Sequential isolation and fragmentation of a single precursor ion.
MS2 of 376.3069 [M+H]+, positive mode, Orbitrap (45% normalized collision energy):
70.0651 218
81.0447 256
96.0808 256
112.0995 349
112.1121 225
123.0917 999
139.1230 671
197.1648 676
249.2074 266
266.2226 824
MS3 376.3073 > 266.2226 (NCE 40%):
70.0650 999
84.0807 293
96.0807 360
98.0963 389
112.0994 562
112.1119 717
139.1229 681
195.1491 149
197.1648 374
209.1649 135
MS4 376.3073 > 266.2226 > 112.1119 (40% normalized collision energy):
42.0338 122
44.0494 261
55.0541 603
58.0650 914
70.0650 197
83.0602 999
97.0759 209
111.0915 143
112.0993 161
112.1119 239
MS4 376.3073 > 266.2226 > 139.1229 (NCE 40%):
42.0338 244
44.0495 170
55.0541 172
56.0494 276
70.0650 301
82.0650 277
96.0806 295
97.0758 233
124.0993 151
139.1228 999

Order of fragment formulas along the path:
C21H38N5O+ -(C6H10N2)-> C15H28N3O+ -(C8H14N2O)-> C7H14N+
C21H38N5O+ -(C6H10N2)-> C15H28N3O+ -(C7H13NO)-> C8H15N2+
Elemental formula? C21H37N5O. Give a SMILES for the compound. CC(C(=O)N1CCCCCC1)N1CCCN(Cc2nccn2C(C)C)CC1.
